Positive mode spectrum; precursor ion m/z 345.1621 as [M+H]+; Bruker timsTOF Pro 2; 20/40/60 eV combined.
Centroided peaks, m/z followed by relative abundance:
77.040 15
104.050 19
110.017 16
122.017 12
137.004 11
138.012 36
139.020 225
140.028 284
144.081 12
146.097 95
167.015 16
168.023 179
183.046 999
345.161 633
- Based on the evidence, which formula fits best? C19H21FN2O3
- What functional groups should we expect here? amide, methoxy, aniline nitrogen, benzene ring, pyrrolidine, aryl fluoride
- Which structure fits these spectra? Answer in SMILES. COc1ccc(F)c(C(=O)NC2CCN(c3ccccc3)C2)c1OC
